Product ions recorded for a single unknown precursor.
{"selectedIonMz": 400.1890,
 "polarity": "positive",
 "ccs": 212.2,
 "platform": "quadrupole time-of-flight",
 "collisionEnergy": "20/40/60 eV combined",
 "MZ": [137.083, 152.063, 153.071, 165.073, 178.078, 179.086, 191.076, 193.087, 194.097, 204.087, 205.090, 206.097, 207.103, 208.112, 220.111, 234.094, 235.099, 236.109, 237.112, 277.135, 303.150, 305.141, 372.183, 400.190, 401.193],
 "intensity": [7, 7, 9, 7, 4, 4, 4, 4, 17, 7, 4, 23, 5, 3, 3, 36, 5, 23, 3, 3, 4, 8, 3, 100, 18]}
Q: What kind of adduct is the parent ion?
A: [M+H]+
Q: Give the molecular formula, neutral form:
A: C22H21N7O
Q: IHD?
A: 16
Q: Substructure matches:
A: amide, benzene ring
Q: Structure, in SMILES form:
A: Cc1c(C(=O)N2CCn3cnnc3C2C)nnn1-c1ccc(-c2ccccc2)cc1
